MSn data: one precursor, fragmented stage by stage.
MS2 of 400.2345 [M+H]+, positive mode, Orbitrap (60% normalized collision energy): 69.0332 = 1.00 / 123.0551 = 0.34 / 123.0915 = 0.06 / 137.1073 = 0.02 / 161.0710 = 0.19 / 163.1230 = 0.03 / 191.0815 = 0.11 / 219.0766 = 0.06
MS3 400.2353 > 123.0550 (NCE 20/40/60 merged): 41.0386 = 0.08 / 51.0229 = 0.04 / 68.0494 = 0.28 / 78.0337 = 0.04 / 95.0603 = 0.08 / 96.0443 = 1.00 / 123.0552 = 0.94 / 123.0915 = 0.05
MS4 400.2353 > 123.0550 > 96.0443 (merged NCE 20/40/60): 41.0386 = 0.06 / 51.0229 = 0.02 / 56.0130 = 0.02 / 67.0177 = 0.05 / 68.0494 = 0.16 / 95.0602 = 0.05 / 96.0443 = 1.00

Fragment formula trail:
C21H30N5O3+ -(C15H23N3O2)-> C6H7N2O+ -(CHN)-> C5H6NO+
Question: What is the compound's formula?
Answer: C21H29N5O3
Question: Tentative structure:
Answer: Cc1nn(C)c(C)c1CCCN(C)C(=O)COc1ccc(NC(=O)C2CC2)cn1
Question: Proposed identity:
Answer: N-[6-({METHYL[3-(1,3,5-TRIMETHYL-1H-PYRAZOL-4-YL)PROPYL]CARBAMOYL}METHOXY)PYRIDIN-3-YL]CYCLOPROPANECARBOXAMIDE
